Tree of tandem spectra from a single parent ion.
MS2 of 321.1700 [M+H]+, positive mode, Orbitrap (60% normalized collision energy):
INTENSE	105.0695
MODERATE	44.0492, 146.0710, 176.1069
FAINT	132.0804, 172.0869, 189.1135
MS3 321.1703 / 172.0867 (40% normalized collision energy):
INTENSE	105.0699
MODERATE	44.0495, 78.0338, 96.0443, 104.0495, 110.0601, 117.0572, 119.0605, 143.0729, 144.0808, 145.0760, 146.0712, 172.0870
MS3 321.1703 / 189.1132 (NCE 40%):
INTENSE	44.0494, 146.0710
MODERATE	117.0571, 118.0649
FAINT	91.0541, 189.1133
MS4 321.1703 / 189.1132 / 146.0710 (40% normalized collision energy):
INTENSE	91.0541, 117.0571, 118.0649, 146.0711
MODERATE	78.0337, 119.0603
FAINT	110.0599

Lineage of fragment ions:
C19H21N4O+, minus C9H11NO gives C10H10N3+
C19H21N4O+, minus C9H8O gives C10H13N4+, minus C2H5N gives C8H8N3+
Give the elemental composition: C19H20N4O
Annotated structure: Cc1cccc(CC(=O)NCCn2ccc(-c3ccccn3)n2)c1
